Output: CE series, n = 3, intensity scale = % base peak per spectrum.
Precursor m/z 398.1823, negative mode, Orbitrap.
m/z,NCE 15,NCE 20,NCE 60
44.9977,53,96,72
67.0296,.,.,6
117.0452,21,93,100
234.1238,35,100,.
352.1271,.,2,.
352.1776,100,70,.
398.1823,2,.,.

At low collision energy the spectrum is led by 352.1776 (C19H22N5O2-); at high energy, 117.0452 (C7H5N2-) takes over.
Q: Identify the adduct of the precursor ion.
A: [M+HCOO]-
Q: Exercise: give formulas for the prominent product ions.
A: 352.1776 C19H22N5O2-, 234.1238 C12H16N3O2-, 117.0452 C7H5N2-
Q: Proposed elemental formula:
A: C19H23N5O2
Q: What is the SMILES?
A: O=C(CCn1ccc2cccnc21)NC1CC(Cn2cccn2)CC1O
